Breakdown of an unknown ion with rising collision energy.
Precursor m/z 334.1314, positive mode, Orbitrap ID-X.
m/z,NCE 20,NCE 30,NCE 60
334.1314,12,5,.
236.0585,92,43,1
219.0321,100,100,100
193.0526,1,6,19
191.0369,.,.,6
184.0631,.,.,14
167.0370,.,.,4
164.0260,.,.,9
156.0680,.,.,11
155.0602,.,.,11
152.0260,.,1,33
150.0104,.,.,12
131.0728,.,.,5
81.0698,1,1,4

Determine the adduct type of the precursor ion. [M+H]+. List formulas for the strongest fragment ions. 236.0585 C11H11ClN3O+; 219.0321 C11H8ClN2O+; 193.0526 C10H10ClN2+; 156.0680 C10H8N2+; 155.0602 C10H7N2+. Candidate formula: C17H20ClN3O2. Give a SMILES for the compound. Cc1c(C(=O)NC2(C)CCOCC2)cnn1-c1ccccc1Cl.
